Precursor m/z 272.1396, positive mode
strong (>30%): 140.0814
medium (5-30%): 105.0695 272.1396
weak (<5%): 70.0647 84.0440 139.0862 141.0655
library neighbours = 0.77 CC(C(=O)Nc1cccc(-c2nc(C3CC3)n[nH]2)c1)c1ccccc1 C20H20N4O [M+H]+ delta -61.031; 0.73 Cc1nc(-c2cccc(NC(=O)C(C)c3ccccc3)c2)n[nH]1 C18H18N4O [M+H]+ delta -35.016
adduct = [M+H]+
neutral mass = 271.1321
formula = C15H17N3O2
instrument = Orbitrap ID-X
collision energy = 30% (normalized)
